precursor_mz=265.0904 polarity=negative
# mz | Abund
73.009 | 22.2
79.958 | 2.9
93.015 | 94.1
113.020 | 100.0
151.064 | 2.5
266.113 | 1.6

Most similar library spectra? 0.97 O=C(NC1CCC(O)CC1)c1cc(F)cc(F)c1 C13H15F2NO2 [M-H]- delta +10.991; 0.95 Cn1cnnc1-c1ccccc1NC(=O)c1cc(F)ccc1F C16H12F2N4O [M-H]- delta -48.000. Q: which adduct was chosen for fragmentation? [M-H]-. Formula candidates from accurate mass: C14H18O3S (0.0 ppm), C12H12F2N4O (-0.9 ppm), C8H19N4O2PS (+3.9 ppm), C12H17F3OS (+9.2 ppm), C6H14F4N4O3 (-9.5 ppm); 21 CHNOPSFCl formulas within 10 ppm. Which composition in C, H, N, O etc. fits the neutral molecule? C12H12F2N4O. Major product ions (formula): 113.020 C6H3F2-; 93.015 C6H2F-; 73.009 C6H-. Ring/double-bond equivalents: 8. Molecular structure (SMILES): CCn1cnnc1CNC(=O)c1cc(F)ccc1F. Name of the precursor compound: N-[(4-ethyl-4H-1,2,4-triazol-3-yl)methyl]-2,5-difluorobenzamide. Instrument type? Bruker timsTOF Pro 2. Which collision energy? 20/40/60 eV combined. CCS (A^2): 157.7.
